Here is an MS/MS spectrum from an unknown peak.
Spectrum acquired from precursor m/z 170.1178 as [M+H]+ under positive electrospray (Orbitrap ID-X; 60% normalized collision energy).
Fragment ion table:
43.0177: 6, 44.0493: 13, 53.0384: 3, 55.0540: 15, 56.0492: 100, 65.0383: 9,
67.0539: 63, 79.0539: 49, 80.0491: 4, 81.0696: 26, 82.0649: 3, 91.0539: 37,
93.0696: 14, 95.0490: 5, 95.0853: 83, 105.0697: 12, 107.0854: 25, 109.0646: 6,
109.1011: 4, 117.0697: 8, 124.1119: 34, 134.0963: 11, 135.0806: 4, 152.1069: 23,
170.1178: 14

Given [M+H]+, one obtains M = 170.1178 - 1.0073 = 169.1105 Da.
One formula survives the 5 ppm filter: C9H15NO2, +1.4 ppm off, RDBE 3.
Assign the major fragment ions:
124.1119 C8H14N+, loss of formic acid (or H2O + CO) (CH2O2)
95.0853 C7H11+, loss of C2H5NO2
91.0539 C7H7+, loss of C2H9NO2
81.0696 C6H9+, loss of C3H7NO2
79.0539 C6H7+, loss of C3H9NO2
67.0539 C5H7+, loss of C4H9NO2
56.0492 C3H6N+, loss of C6H10O2
Parts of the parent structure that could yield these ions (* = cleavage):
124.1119 *C1C2CCCC1CNC2
Matched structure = 3-azabicyclo[3.3.1]nonane-9-carboxylic acid, C9H15NO2, O=C(O)C1C2CCCC1CNC2
